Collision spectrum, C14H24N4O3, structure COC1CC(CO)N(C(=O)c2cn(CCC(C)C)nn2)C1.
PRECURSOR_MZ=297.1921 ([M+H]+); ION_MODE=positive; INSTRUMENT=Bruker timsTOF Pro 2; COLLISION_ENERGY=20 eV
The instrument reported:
mz,Abund,Annotation
80.050,14,C5H6N+
82.065,13,C5H8N+
100.039,30,C4H6NO2+
114.092,33,C6H12NO+
140.107,97,
142.087,11,C7H12NO2+
154.087,14,
158.118,22,
170.117,21,
182.082,47,
194.154,17,
199.108,15,
237.160,22,
241.192,16,
269.187,37,
297.193,100,C14H25N4O3+
CCS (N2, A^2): 174.7
